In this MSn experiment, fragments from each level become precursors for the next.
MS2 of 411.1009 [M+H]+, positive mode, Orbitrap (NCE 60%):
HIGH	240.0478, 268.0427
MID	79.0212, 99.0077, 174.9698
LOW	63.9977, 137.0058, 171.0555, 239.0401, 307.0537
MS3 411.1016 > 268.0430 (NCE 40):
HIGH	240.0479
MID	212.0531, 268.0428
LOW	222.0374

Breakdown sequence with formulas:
C21H19N2O5S+ -(C6H9NO3)-> C15H10NO2S+
Formula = C21H18N2O5S
Smiles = c12c(c3ccccc3sc1=O)OC(N)=C(C(=O)OCCOC)C2c1cccnc1
